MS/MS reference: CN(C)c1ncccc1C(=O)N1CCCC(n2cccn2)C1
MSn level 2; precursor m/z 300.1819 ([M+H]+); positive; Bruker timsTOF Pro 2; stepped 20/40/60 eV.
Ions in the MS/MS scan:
78.0345 0.089, 80.0503 0.031, 92.0501 0.034, 94.0657 0.036, 121.0766 0.100, 149.0719 1.000, 300.1828 0.147
CCS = 161.9
